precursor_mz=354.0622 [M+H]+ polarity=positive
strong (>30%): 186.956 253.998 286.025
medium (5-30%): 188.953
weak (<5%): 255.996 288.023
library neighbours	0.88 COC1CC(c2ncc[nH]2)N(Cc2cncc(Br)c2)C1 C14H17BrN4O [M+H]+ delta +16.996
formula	C15H17BrFN3O
fragments	286.025 C12H14BrFNO+; 253.998 C11H10BrFN+; 186.956 C7H5BrF+
smiles	COC1CC(c2ncc[nH]2)N(Cc2cc(F)cc(Br)c2)C1
instrument	Bruker timsTOF Pro 2
collision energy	40 eV
ccs	167.9
